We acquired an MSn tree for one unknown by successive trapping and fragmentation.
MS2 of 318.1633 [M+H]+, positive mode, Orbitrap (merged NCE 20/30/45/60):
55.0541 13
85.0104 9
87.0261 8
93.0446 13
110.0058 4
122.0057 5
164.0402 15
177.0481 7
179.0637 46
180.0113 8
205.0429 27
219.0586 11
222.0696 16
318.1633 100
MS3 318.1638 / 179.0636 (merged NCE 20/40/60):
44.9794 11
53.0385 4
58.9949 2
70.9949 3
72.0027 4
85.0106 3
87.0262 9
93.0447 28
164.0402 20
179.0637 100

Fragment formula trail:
C17H24N3OS+, minus C8H13NO gives C9H11N2S+
formula: C17H23N3OS
smiles: CCc1nc(-n2cccc2)sc1C(=O)NC1CCC(C)CC1
name: 4-ETHYL-N-(4-METHYLCYCLOHEXYL)-2-(1H-PYRROL-1-YL)-1,3-THIAZOLE-5-CARBOXAMIDE
